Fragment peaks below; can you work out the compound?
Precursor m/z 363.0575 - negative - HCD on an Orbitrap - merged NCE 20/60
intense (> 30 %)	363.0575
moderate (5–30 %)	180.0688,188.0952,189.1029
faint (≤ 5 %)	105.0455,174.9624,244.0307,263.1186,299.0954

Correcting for [M-H]-, the parent compound comes out at 363.0575 + 1.0073 = 364.0648 Da.
Q: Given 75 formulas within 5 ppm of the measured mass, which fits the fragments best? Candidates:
C17H17ClN2O3S -0.2 ppm, 100%
C16H17N2O4PS +0.3 ppm, 95%
C8H19ClFN6O3PS -0.5 ppm, 81%
C12H14F2N4O5S -1.4 ppm, 95%
C9H21ClN4O5S2 +1.6 ppm, 82%
The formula C17H17ClN2O3S best accounts for the observed fragments, at -0.2 ppm and RDBE 10.
Observed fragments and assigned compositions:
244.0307 C12H8N2O2S-, loss of C5H8ClO
189.1029 C11H13N2O-, loss of C6H3ClO2S
188.0952 C11H12N2O-, loss of C6H4ClO2S
174.9624 C6H4ClO2S-, loss of C11H12N2O
The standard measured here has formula C17H17ClN2O3S and structure O=C1CCCCN1c1ccc(NS(=O)(=O)c2ccccc2Cl)cc1.
Closely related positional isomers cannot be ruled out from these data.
